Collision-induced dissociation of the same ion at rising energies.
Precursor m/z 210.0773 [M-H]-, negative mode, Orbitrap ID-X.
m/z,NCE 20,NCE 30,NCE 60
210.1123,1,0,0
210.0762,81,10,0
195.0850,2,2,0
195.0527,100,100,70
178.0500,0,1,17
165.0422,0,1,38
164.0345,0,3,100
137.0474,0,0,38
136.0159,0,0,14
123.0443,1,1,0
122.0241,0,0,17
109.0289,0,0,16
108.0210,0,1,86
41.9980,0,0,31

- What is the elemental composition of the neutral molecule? C10H13NO4
- Give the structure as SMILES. COc1cc(C(=O)NCCO)ccc1O
- Structure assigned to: Bryonamide B
